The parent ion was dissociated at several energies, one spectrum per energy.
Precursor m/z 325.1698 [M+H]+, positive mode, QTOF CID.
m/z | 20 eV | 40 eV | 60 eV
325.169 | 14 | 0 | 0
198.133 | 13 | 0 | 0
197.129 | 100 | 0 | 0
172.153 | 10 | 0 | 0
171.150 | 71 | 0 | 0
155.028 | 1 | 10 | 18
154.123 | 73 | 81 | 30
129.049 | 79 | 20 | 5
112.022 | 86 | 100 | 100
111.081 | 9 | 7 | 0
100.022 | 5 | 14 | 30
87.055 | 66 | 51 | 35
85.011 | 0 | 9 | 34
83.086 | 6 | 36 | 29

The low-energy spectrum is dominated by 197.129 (C10H17N2O2+), the high-energy spectrum by 112.022 (C5H6NS+).
1. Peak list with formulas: 197.129 C10H17N2O2+, 171.150 C9H19N2O+, 155.028 C6H7N2OS+, 154.123 C9H16NO+, 129.049 C5H9N2S+, 112.022 C5H6NS+, 100.022 C4H6NS+, 87.055 C3H7N2O+
2. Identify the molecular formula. C15H24N4O2S
3. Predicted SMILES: C1CCC(CC(=O)NCCNC(=O)NCc2scnc2C)C1
